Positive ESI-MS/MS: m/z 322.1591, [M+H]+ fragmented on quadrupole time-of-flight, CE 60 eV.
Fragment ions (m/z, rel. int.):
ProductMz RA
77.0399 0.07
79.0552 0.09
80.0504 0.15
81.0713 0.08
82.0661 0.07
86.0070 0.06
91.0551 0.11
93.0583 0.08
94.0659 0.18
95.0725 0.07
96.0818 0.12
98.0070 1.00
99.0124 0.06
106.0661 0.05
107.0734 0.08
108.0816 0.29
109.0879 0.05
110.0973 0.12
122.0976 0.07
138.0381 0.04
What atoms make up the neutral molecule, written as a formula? C16H23N3O2S. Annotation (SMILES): C=CCOCC(=O)N(Cc1nccs1)C1CC12CCNCC2.
